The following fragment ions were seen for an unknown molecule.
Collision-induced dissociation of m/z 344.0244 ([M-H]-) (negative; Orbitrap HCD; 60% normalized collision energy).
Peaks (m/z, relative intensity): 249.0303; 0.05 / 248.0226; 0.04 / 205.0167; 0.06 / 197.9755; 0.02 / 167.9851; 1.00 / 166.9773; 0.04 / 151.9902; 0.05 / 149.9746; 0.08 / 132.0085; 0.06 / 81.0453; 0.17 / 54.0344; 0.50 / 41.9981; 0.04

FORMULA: C13H10ClF2N3O4
SMILES: Cn1ncc(C(=O)O)c1C(=O)Nc1ccc(OC(F)F)c(Cl)c1
